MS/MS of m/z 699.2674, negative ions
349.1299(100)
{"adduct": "[2M-H]-", "formula": "C19H18N4O3", "instrument": "Bruker timsTOF Pro 2", "collision_energy": "60 eV", "ccs": "270.8"}
